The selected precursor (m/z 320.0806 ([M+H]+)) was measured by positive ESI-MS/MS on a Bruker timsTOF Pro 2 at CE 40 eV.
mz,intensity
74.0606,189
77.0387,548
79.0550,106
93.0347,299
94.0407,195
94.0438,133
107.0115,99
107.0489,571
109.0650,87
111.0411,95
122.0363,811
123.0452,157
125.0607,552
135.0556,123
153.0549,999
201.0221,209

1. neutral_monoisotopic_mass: 319.0726
2. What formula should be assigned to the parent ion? C12H18NO7S+
3. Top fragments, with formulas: 125.0607 C7H9O2+; 122.0363 C7H6O2+; 107.0489 C7H7O+; 93.0347 C6H5O+; 77.0387 C6H5+
4. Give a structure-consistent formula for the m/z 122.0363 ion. C7H6O2+
5. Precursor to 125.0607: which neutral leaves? C5H9NO5S
6. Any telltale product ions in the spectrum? 77.0387 = phenyl
7. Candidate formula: C12H17NO7S
8. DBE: 5
9. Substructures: carboxylic acid, methoxy, sulfonamide, benzene ring
10. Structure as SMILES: COCC(NS(=O)(=O)c1ccc(OC)cc1OC)C(=O)O
11. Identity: 2-(2,4-dimethoxybenzenesulfonamido)-3-methoxypropanoic acid
